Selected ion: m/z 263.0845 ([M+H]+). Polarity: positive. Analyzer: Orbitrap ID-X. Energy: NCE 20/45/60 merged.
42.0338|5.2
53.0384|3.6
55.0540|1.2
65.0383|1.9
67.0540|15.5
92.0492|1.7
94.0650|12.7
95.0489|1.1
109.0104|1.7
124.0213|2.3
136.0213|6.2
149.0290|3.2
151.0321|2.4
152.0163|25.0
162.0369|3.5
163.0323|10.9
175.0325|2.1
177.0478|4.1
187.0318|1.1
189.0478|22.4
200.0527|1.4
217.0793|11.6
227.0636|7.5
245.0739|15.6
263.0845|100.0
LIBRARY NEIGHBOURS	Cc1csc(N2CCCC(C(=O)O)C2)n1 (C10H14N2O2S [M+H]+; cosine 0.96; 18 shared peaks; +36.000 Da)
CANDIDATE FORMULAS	C13H14N2O2S (-1.4 ppm), C7H13F3N2O5 (-1.7 ppm), C8H17F3N2S2 (-5.0 ppm); 18 CHNOPSFCl formulas within 5 ppm
FORMULA	C13H14N2O2S
FRAGMENTS	245.0739 C13H13N2OS+; 189.0478 C10H9N2S+; 67.0540 C5H7+
SMILES	O=C(O)C1CCCN(c2nc3ccccc3s2)C1
